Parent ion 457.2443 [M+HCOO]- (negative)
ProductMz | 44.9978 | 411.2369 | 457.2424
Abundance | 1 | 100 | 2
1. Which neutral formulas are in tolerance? C22H36O7 (0.0 ppm), C19H36F3N2O2P (-1.3 ppm), C17H37ClN4O5 (+2.1 ppm), C19H28N10O (+3.3 ppm); 32 CHNOPSFCl formulas within 5 ppm
2. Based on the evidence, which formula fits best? C22H36O7
3. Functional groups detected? ester; alcohol
4. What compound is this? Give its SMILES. OC12C(O)CC34CC(C)(O)C(CCC3C(C)(O)C1CC(O)C2(C)C)C4OC(C)=O
5. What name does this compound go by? Grayanotoxin i
6. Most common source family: Ericaceae
7. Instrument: Orbitrap ID-X
8. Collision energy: NCE 15%
